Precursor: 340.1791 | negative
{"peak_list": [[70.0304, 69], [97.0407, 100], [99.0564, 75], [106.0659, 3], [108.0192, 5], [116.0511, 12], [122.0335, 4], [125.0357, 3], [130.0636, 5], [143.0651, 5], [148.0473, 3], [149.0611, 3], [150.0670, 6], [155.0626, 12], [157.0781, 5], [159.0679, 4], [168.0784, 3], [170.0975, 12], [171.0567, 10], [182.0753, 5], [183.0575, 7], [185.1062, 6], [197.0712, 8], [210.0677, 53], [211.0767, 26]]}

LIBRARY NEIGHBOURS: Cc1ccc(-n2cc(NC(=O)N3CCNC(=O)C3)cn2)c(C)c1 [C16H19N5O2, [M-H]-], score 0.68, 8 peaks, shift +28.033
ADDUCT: [M-H]-
CANDIDATE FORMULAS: C10H25ClFN9O (+2.7 ppm), C18H23N5O2 (+3.5 ppm), C10H28ClN9S (-3.9 ppm), C14H28FNO7 (+4.1 ppm), C13H21F2N9 (-7.1 ppm); 31 CHNOPSFCl formulas within 10 ppm
FORMULA: C18H23N5O2
FRAGMENTS: 99.0564 C4H7N2O-; 97.0407 C4H5N2O-; 70.0304 C3H4NO-
NAME: N-[1-(4-methylphenyl)-5-propyl-1H-pyrazol-4-yl]-3-oxopiperazine-1-carboxamide
SMILES: CCCc1c(NC(=O)N2CCNC(=O)C2)cnn1-c1ccc(C)cc1
INSTRUMENT: Bruker timsTOF Pro 2
COLLISION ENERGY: 60 eV
CCS: 191.0
